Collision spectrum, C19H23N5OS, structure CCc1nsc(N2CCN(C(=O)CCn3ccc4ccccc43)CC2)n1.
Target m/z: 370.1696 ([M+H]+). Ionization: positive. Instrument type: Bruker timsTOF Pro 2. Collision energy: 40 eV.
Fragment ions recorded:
HIGH [30-100%]: 130.0660 [C9H8N+]; 199.1019 [C8H15N4S+]
MID [5-30%]: 253.1129 [C11H17N4OS+]
LOW [0-5%]: 127.0334 [C5H7N2S+]; 132.0819 [C9H10N+]; 156.0597 [C6H10N3S+]
